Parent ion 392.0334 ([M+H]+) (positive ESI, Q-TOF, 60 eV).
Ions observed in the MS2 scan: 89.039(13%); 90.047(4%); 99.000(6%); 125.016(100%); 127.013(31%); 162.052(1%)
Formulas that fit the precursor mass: C16H13ClF3NO3S (+1.1 ppm), C18H14ClNO5S (-5.1 ppm), C10H18Cl2F3NO5S (+6.8 ppm); 200 CHNOPSFCl formulas within 10 ppm. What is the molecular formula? C16H13ClF3NO3S. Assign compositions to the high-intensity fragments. 90.047 C7H6+; 89.039 C7H5+. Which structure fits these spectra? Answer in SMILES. O=C(CS(=O)(=O)Cc1ccc(Cl)cc1)Nc1cccc(C(F)(F)F)c1. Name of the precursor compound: 2-[(4-chlorophenyl)methanesulfonyl]-N-[3-(trifluoromethyl)phenyl]acetamide.
